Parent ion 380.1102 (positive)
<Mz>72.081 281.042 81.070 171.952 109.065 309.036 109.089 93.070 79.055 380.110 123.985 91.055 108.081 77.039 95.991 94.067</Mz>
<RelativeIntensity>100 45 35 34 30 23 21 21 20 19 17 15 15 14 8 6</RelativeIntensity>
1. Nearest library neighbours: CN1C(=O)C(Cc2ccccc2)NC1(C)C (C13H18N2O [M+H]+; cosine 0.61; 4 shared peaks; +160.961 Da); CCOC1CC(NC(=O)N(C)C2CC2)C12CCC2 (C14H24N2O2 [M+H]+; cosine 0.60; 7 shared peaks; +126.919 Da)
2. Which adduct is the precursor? [M+H]+
3. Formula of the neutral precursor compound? C17H21N3O3S2
4. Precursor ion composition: C17H22N3O3S2+
5. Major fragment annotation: 309.036 C13H13N2O3S2+, 281.042 C12H13N2O2S2+, 171.952 C5H2NO2S2+, 109.089 C7H11N+, 109.065 C7H9O+, 93.070 C7H9+, 81.070 C6H9+, 72.081 C4H10N+
6. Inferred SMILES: c1(C#N)ccc(S(=O)(=O)N2CCC3(CC2)CC3C(=O)N(C)C2CC2)s1
7. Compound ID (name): 6-[(5-cyanothiophen-2-yl)sulfonyl]-N-cyclopropyl-N-methyl-6-azaspiro[2.5]octane-1-carboxamide
8. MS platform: Bruker timsTOF Pro 2
9. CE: 20/40/60 eV combined
10. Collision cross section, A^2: 186.8
